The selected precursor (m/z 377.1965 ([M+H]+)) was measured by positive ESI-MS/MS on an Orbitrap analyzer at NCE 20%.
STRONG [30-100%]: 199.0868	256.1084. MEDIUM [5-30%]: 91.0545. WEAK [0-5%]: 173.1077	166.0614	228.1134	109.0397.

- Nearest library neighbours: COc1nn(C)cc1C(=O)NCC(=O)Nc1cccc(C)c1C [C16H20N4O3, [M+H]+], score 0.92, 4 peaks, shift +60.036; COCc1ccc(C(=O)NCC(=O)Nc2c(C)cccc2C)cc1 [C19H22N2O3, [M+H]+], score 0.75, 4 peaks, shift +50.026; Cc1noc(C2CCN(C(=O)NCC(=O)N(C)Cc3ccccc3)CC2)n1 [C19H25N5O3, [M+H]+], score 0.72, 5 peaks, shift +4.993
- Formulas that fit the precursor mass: C16H31F3O4S (-0.8 ppm), C22H24N4O2 (-1.9 ppm), C11H29FN6O5S (-3.2 ppm), C17H27F3N4S (-4.3 ppm), C19H25FN4O3 (-4.9 ppm); 34 CHNOPSFCl formulas within 5 ppm
- What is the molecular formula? C22H24N4O2
- Top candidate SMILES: Cc1cccc(C)c1NC(=O)CNC(=O)c1cnn(Cc2ccccc2)c1C
